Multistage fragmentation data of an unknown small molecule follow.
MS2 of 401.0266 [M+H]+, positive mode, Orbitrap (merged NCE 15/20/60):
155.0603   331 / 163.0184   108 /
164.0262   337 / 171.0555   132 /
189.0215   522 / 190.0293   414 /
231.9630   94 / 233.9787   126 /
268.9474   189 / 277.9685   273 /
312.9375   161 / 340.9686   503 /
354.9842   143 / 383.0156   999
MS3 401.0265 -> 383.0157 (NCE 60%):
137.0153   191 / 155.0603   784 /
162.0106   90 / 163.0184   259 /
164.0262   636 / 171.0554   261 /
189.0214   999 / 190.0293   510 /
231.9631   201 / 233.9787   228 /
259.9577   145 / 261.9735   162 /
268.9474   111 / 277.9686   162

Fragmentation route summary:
C16H19BrClN2O3+ -(H2O)-> C16H17BrClN2O2+
1. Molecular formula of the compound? C16H18BrClN2O3
2. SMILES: CCOC(=O)c1nc(Br)n(C(C)C)c1C(O)c1ccc(Cl)cc1
